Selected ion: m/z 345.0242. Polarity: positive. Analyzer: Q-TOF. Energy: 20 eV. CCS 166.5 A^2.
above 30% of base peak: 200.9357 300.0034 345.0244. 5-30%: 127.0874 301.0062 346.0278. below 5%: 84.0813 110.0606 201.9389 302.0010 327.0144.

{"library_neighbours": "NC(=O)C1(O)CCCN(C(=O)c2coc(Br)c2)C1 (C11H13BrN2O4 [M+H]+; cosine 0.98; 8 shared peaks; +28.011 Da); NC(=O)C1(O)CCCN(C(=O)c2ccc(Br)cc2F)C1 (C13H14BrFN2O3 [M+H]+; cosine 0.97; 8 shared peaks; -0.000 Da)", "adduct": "[M+H]+", "neutral_mass": "344.0172", "formula": "C13H14BrFN2O3", "fragments": "327.0144 C13H13BrFN2O2+; 300.0034 C12H12BrFNO2+; 200.9357 C7H3BrFO+; 127.0874 C6H11N2O+; 84.0813 C5H10N+", "smiles": "NC(=O)C1(O)CCCN(C(=O)c2ccc(Br)c(F)c2)C1"}
